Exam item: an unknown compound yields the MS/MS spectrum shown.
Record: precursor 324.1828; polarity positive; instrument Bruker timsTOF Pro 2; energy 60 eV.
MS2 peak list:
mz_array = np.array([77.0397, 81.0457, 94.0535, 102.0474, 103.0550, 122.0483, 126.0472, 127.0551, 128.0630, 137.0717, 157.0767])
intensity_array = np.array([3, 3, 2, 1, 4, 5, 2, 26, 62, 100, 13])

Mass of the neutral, [M+H]+ basis: 324.1828 - 1.0073 = 323.1755 Da
Against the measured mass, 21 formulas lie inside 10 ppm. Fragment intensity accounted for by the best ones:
C15H22FN5O2 -0.7 ppm, 99%
C16H26N3O2P -2.3 ppm, 100%
C18H21N5O +2.8 ppm, 99%
Equal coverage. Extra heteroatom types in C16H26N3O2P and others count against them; C18H21N5O stands (+2.8 ppm, RDBE 11).
Diagnostic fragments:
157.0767 C10H9N2+, loss of C8H13N3O
137.0717 C7H9N2O+, loss of C11H13N3
81.0457 C4H5N2+, loss of C14H17N3O
Fragmentation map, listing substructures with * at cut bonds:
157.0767 *Cc1cc(-c2ccccc2)[nH]n1
137.0717 *C(=O)c1cc(CC)n(C)n1
What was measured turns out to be CCc1cc(C(=O)N(C)Cc2cc(-c3ccccc3)[nH]n2)nn1C, i.e. C18H21N5O.
